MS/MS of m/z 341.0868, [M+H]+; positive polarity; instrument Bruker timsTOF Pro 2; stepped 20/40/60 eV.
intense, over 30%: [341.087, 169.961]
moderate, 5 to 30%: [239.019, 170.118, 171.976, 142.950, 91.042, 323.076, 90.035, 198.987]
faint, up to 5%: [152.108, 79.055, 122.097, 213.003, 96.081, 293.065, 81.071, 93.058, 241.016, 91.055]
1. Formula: C15H21BrN2O2
2. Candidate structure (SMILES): N1(Cc2cncc(Br)c2)CCCC1C1COCCC1O
3. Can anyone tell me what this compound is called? 3-{1-[(5-bromopyridin-3-yl)methyl]pyrrolidin-2-yl}oxan-4-ol
